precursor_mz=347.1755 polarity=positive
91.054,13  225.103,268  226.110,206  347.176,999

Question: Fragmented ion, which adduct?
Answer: [M+H]+
Question: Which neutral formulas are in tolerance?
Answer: C22H22N2O2 (+0.3 ppm), C16H27ClF4O (-1.2 ppm), C14H26N4O4S (+2.2 ppm); 25 CHNOPSFCl formulas within 5 ppm
Question: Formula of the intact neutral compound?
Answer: C22H22N2O2
Question: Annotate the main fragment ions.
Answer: 226.110 C14H14N2O+; 225.103 C14H13N2O+
Question: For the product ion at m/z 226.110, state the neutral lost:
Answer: C8H9O
Question: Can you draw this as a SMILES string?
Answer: Cc1ccc(OCc2ccc(C(=O)NCc3cccnc3)cc2)cc1C
Question: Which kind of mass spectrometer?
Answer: Orbitrap ID-X
Question: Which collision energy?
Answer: NCE 20%
